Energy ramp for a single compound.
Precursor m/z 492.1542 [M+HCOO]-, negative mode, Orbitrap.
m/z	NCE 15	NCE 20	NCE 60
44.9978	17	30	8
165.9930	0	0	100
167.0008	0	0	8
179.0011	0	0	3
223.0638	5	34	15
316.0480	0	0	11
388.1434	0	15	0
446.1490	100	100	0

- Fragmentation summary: 446.1490 C22H25ClN3O5-; 388.1434 C20H23ClN3O3-; 223.0638 C11H12ClN2O-
- What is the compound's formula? C22H26ClN3O5
- Write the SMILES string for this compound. COc1cc(NC(=O)Cn2c3ccc(Cl)cc3c(=O)n2C(C)(C)C)cc(OC)c1OC
